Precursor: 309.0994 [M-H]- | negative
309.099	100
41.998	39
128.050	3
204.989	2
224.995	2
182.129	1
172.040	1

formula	C16H14N4O3
smiles	O=C1NC(=O)N2CCN(C(=O)c3ccnc4ccccc34)CC12
instrument	Orbitrap ID-X, MSn scans merged into one pseudo-MS2
collision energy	NCE 20/40/45/60 merged
